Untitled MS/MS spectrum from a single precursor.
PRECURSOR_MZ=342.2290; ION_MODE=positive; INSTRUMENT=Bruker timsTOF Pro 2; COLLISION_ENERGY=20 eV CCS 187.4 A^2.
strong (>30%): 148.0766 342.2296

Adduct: [M+H]+
Neutral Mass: 341.2216
Formula: C19H27N5O
Groups: amide; aniline nitrogen; benzene ring; piperidine
Smiles: CC(C)n1cnnc1C1CCCN(C(=O)c2ccc(N(C)C)cc2)C1
Name: N,N-dimethyl-4-{3-[4-(propan-2-yl)-4H-1,2,4-triazol-3-yl]piperidine-1-carbonyl}aniline
